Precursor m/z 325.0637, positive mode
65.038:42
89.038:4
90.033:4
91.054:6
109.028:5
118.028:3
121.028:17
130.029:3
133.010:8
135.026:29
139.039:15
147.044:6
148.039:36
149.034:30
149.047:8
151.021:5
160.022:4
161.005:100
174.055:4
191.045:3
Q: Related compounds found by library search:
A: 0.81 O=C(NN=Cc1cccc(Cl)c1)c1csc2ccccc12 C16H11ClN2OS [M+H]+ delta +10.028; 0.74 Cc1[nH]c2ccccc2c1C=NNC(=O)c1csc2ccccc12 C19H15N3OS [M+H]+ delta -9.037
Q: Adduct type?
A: [M+H]+
Q: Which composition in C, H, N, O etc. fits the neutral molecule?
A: C17H12N2O3S
Q: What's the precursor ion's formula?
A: C17H13N2O3S+
Q: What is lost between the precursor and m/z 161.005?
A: C8H8N2O2
Q: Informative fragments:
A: 91.054 = benzyl/tropylium
Q: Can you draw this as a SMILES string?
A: O=C(NN=Cc1ccc2c(c1)OCO2)c1csc2ccccc12
Q: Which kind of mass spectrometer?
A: Orbitrap ID-X
Q: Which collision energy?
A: 60% (normalized)
